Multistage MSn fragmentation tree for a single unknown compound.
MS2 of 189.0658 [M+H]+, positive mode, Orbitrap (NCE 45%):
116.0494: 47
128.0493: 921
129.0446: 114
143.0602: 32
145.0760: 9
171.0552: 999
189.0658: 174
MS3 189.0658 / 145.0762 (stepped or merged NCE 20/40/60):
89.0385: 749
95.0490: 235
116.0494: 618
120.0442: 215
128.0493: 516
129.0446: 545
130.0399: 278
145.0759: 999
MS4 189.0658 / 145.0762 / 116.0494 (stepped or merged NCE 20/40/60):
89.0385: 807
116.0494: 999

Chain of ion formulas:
C10H9N2O2+, minus CO2 gives C9H9N2+, minus CH3N gives C8H6N+
{"formula": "C10H8N2O2", "smiles": "Nc1c(C(=O)O)cnc2ccccc12"}
